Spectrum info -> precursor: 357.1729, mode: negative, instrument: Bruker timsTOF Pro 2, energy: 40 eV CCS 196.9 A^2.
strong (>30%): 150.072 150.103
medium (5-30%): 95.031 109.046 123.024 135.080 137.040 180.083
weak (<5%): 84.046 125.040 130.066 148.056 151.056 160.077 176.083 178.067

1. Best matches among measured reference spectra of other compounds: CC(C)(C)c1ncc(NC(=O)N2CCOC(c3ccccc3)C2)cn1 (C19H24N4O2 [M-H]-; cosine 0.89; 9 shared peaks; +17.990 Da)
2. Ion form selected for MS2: [M-H]-
3. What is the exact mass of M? 358.1805
4. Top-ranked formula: C19H23FN4O2
5. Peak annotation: 180.083 C10H11FNO-; 150.103 C8H12N3-; 150.072 C9H9FN-; 135.080 C9H11O-; 95.031 C6H4F-
6. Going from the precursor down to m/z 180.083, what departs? C9H11N3O
7. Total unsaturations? 10
8. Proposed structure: CC(C)(C)c1ncc(NC(=O)N2CCOC(c3cccc(F)c3)C2)cn1
